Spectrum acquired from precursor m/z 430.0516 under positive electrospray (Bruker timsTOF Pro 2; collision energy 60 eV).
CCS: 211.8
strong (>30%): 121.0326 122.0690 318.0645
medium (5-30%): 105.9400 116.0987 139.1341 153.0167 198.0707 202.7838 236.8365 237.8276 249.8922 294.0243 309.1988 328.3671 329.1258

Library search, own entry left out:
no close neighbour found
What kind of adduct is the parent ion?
[M+H]+
Molecular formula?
C21H16ClNO5S
Assigned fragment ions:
121.0326 C4H9O2S+
Top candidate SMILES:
O=C1c2oc3ccccc3c(=O)c2C(c2ccc(Cl)cc2)N1C1CCS(=O)(=O)C1
